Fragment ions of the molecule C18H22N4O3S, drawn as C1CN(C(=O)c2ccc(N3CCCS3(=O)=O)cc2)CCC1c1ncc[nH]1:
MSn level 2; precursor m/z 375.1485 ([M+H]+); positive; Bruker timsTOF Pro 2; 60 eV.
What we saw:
m/e | intensity
----- | -----
224.038 | 461
160.076 | 38
158.061 | 22
132.045 | 999
131.073 | 23
117.058 | 68
104.050 | 162
78.034 | 40
77.039 | 39
Ion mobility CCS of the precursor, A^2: 193.5
